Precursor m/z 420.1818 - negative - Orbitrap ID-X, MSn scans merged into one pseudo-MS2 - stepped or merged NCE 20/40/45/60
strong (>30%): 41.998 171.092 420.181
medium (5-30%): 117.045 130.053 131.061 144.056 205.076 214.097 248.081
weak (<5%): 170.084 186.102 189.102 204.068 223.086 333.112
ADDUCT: [M-H]-
CANDIDATE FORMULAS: C20H28ClN5O3 (+2.4 ppm), C26H23N5O (-2.8 ppm), C18H30ClF2N5S (+2.9 ppm), C13H30F3N7OS2 (-3.5 ppm), C17H31F4NO4S (-4.5 ppm); 60 CHNOPSFCl formulas within 5 ppm
FORMULA: C26H23N5O
DIAGNOSTIC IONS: 41.998 = cyanate
RDBE: 18
SMILES: CC(C)C(NC(=O)c1cc(-c2cccnc2)nc2ccccc12)c1nc2ccccc2[nH]1
